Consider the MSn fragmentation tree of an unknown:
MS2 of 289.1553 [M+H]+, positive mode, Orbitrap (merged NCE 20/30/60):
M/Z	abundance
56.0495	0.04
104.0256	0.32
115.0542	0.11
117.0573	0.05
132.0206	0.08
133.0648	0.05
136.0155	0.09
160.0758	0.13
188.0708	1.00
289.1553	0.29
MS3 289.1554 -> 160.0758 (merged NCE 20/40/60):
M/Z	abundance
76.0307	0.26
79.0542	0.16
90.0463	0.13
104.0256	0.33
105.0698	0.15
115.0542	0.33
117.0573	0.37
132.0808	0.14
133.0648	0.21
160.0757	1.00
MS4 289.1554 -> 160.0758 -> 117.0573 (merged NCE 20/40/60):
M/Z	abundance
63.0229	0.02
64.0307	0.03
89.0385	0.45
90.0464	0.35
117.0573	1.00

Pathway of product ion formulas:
C16H21N2O3+ -(C6H11NO2)-> C10H10NO+ -(C2H3O)-> C8H7N+
Q: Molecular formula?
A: C16H20N2O3
Q: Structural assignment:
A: COC1CCN(C(=O)c2ccc(C(=O)NC3CC3)cc2)C1
